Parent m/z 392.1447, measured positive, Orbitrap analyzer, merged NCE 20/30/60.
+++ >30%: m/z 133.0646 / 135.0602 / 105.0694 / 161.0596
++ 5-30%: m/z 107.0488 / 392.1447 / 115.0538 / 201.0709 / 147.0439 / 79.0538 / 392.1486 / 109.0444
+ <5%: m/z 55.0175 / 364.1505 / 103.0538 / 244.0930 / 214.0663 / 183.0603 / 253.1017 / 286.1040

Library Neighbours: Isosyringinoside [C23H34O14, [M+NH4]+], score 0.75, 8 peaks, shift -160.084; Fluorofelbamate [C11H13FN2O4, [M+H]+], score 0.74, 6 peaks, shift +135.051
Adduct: [M+H-H2O]+
Neutral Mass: 409.1489
Formula: C24H21F2NO3
Fragments: 135.0602 C9H8F+; 133.0646 C9H9O+; 105.0694 C8H9+
Rdbe: 14
Class: Organoheterocyclic compounds > Lactams > Beta lactams
Smiles: O=C1C(CCC(O)c2ccc(F)cc2)C(c2ccc(O)cc2)N1c1ccc(F)cc1
Name: Ezetimibe
